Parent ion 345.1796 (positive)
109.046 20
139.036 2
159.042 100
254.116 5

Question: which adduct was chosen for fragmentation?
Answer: [M+H]+
Question: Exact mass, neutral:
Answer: 344.1712
Question: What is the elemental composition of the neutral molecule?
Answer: C17H23F3N2O2
Question: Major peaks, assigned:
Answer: 254.116 C14H15F3N+, 159.042 C8H6F3+
Question: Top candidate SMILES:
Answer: CN(C)C(=O)CC1(O)CCCN(Cc2ccccc2C(F)(F)F)C1
Question: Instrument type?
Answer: Bruker timsTOF Pro 2
Question: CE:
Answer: 60 eV
Question: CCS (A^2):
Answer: 173.3
